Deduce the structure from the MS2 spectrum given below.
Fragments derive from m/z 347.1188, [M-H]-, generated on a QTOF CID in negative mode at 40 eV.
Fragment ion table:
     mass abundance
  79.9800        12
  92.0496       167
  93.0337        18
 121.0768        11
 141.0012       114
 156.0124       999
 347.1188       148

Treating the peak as [M-H]- leaves a neutral of 347.1188 + 1.0073 = 348.1261 Da.
Mass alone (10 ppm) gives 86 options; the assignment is C16H20N4O3S, error +1.3 ppm, RDBE 9.
Main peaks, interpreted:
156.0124 C6H6NO2S-, loss of C10H13N3O
141.0012 C6H5O2S-, loss of C10H14N4O
92.0496 C6H6N-, loss of C10H13N3O3S
Formula C16H20N4O3S - structure CN1C(=O)CC(CNS(=O)(=O)c2ccccc2)C1c1nccn1C.
